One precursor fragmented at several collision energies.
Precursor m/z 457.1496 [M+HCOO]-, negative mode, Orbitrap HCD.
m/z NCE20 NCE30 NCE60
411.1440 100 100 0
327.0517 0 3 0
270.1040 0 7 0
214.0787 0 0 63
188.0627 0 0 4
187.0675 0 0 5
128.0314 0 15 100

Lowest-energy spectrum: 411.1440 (C22H18F3N4O-) on top. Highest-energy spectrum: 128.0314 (C6H4F2N-) on top.
Q: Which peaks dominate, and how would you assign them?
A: 411.1440 C22H18F3N4O-; 214.0787 C12H9FN3-; 128.0314 C6H4F2N-
Q: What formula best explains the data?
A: C22H19F3N4O
Q: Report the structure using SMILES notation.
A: O=C(Nc1cc(F)cc(F)c1)C1CCCN(c2ccnc(-c3ccc(F)cc3)n2)C1
